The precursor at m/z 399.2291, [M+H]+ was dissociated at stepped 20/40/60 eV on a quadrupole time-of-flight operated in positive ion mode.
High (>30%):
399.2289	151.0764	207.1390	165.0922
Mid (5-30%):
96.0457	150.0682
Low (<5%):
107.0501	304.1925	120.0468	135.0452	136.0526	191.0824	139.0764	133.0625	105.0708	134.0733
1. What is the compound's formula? C23H30N2O4
2. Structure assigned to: 2-(3,4-dimethoxyphenyl)-2-ethyl-1-[3-(pyridin-3-yloxy)pyrrolidin-1-yl]butan-1-one
3. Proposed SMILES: CCC(CC)(C(=O)N1CCC(Oc2cccnc2)C1)c1ccc(OC)c(OC)c1
